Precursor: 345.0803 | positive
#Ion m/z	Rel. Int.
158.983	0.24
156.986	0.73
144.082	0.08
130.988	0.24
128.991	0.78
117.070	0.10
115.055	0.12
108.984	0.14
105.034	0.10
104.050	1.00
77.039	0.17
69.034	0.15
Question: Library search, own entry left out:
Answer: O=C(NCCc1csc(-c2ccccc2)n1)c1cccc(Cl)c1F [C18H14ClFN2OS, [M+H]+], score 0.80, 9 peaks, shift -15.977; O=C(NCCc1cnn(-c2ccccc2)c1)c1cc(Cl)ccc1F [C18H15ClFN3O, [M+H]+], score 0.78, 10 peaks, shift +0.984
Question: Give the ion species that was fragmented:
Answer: [M+H]+
Question: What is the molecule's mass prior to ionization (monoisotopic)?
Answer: 344.0728
Question: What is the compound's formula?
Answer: C18H14ClFN2O2
Question: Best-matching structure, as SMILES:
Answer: N(CCc1coc(-c2ccccc2)n1)C(=O)c1cccc(Cl)c1F
Question: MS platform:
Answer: Bruker timsTOF Pro 2
Question: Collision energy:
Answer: 60 eV
Question: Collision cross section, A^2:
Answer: 177.1
